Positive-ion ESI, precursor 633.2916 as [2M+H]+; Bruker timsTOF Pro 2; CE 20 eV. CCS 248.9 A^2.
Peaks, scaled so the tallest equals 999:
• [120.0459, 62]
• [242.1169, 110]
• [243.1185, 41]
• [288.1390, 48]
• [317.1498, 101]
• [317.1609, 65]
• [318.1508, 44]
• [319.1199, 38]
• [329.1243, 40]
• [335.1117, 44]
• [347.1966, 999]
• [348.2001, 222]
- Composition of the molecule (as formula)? C17H20N2O4
- Major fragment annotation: 317.1498 C17H21N2O4+, 242.1169 C15H16NO2+, 120.0459 C7H6NO+
- Structural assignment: O=C(O)CNC(=O)c1ccc(NC(=O)CC2=CCCCC2)cc1
- Putative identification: 2-({4-[2-(cyclohex-1-en-1-yl)acetamido]phenyl}formamido)acetic acid
